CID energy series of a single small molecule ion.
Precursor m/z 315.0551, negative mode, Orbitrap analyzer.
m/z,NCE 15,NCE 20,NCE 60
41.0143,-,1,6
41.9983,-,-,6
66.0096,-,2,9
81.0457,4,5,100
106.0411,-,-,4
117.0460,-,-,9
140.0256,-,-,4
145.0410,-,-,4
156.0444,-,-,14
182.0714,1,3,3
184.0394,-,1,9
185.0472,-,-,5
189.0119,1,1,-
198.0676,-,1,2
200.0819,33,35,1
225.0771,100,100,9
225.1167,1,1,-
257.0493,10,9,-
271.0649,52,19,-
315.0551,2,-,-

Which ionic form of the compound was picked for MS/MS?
[M-H]-
Identify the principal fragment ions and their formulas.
271.0649 C13H11N4OS-; 225.0771 C12H9N4O-
Determine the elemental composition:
C14H12N4O3S
Structure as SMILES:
C=CCn1c(=O)c2ccccc2n2c(SCC(=O)O)nnc12
